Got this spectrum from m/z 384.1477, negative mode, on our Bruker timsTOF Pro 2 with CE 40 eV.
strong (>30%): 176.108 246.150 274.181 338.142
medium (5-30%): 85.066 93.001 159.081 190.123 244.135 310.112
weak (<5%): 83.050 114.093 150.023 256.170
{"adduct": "[M+HCOO]-", "neutral_mass": "339.1504", "formula": "C17H25NO4S", "smiles": "CC(C)(CC(=O)NCC1(O)CCS(=O)(=O)CC1)c1ccccc1", "name": "N-[(4-hydroxy-1,1-dioxo-1lambda6-thian-4-yl)methyl]-3-methyl-3-phenylbutanamide"}
